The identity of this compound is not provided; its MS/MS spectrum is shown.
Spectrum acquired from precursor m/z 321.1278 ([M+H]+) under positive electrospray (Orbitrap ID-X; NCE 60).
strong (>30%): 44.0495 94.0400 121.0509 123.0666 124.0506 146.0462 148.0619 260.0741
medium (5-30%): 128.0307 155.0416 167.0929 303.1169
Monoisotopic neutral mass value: 320.1197. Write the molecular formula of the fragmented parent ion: C14H15F2N6O+. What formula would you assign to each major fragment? 260.0741 C12H8F2N5+; 146.0462 C6H4N5+; 44.0495 C2H6N+. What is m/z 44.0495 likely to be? C2H6N+. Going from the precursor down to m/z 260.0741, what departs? C2H7NO. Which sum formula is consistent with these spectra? C14H14F2N6O. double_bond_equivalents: 10. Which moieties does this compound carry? alcohol; aniline nitrogen; benzene ring; pyrazole; pyrimidine; aryl fluoride. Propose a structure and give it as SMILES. Cn1ncc2c(NCCO)nc(Nc3ccc(F)c(F)c3)nc21.
